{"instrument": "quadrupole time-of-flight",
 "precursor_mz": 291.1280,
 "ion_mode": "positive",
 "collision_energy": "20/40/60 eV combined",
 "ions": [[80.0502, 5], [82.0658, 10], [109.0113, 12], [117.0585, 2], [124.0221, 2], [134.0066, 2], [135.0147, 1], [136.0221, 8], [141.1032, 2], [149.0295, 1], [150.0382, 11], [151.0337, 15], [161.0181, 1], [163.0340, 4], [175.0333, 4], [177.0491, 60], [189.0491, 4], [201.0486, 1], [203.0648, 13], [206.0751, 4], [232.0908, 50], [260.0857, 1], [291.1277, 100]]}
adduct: [M+H]+
formula: C14H18N4OS
smiles: C1CN(CC(=O)NC)CCN1c1nc2ccccc2s1
name: 2-[4-(1,3-benzothiazol-2-yl)piperazin-1-yl]-N-methylacetamide
